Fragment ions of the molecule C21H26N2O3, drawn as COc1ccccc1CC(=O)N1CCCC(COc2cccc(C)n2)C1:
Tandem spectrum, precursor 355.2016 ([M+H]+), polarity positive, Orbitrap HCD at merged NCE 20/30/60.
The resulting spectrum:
Dominant (> 30 %): m/z 246.1490 [C15H20NO2+], 98.0961 [C6H12N+], 44.0494 [C2H6N+]
Intermediate (5–30 %): m/z 355.2025 [C21H27N2O3+], 121.0647 [C8H9O+], 119.0601
Minor (≤ 5 %): m/z 93.0698 [C7H9+], 91.0541 [C7H7+], 69.0697 [C5H9+]
